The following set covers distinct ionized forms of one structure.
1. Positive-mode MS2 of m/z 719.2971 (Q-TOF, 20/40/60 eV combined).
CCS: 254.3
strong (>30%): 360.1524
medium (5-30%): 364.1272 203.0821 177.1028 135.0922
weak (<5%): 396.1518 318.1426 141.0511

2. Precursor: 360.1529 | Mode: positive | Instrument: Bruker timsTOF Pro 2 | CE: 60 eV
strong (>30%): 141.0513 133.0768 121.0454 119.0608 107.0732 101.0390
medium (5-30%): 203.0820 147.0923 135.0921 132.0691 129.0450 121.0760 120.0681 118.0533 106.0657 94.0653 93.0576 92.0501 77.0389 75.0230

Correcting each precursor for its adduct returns 359.1449 from 719.2971 as [2M+H]+; 359.1456 from 360.1529 as [M+H]+.
From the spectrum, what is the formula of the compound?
C19H19F2N3O2
Peak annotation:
from the [2M+H]+ precursor, 360.1524 C19H20F2N3O2+, 177.1028 C10H13N2O+, 141.0511 C8H7F2+, 135.0922 C8H11N2+
Compound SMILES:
CN1CCC(=O)Nc2cc(C(=O)NCCc3c(F)cccc3F)ccc21
